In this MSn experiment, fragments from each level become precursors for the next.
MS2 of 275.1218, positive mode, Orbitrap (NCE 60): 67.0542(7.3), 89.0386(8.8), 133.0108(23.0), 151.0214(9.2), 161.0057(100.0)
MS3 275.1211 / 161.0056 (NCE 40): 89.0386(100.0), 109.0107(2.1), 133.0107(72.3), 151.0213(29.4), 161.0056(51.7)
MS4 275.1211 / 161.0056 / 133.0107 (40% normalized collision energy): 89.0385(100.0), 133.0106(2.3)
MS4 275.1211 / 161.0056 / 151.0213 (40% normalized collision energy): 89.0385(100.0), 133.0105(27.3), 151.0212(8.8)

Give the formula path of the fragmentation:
C15H19N2OS+, minus C6H14N2 gives C9H5OS+, minus CO gives C8H5S+
Adduct: [M+H]+
Formula: C15H18N2OS
Smiles: CN(C(=O)c1cc2ccccc2s1)C(CN)C1CC1
